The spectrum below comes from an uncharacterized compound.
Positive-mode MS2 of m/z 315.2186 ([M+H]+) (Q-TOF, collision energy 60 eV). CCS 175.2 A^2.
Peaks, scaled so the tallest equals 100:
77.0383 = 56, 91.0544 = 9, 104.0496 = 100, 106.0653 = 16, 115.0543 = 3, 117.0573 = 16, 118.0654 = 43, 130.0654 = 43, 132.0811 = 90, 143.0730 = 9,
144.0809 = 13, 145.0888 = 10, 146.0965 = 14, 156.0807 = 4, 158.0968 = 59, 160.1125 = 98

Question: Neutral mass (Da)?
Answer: 314.2107
Question: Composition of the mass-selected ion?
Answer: C18H27N4O+
Question: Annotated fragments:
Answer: 160.1125 C11H14N+; 158.0968 C11H12N+; 132.0811 C9H10N+; 130.0654 C9H8N+; 118.0654 C8H8N+; 117.0573 C8H7N+; 104.0496 C7H6N+; 77.0383 C6H5+
Question: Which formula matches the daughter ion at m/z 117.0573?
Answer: C8H7N+
Question: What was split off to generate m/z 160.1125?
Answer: C7H13N3O
Question: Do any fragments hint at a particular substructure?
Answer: 77.0383 = phenyl
Question: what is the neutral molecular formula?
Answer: C18H26N4O
Question: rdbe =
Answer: 8
Question: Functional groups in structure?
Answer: tertiary amine; aniline nitrogen; benzene ring; piperidine
Question: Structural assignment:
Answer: C1CCC(N(C)Cc2nnc(C(C)C)o2)CN1c1ccccc1
